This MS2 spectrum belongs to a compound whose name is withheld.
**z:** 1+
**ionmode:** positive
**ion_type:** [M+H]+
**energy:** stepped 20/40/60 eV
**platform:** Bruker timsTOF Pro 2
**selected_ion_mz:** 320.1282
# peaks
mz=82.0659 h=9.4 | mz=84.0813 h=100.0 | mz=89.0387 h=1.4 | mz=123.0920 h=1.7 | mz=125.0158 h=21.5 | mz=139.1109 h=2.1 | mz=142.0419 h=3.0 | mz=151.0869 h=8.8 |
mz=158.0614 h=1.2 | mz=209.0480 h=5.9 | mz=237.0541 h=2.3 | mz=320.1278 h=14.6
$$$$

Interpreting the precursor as [M+H]+ gives M = 320.1282 - 1.0073, i.e. 319.1209 Da.
Mass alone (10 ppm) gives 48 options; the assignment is C15H18ClN5O, error +2.9 ppm, RDBE 9.
Reading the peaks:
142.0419 C7H9ClN+, loss of C8H10N4O
125.0158 C7H6Cl+, loss of C8H13N5O; chlorobenzyl
84.0813 C5H10N+, loss of C10H9ClN4O; tetrahydropyridinium (piperidine type)
82.0659 C5H8N+, loss of C10H11ClN4O
Putative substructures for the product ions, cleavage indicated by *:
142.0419 *NCc1ccccc1Cl
125.0158 *Cc1ccccc1Cl
84.0813 *C1CCNCC1
82.0659 *C1CCNCC1
Conclusion: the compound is O=C(NCc1ccccc1Cl)c1cn(C2CCNCC2)nn1, formula C15H18ClN5O.
